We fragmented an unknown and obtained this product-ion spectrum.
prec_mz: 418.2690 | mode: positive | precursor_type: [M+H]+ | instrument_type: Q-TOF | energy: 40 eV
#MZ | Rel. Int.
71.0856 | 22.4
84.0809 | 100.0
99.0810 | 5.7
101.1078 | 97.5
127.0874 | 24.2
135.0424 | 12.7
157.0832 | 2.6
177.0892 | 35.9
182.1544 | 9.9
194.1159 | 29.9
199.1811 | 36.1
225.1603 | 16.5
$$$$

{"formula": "C21H34F3N3O2", "smiles": "CCC(CC)C(=O)N1CCC(NC(=O)NC23CCC(C(F)(F)F)(CC2)CC3)CC1"}
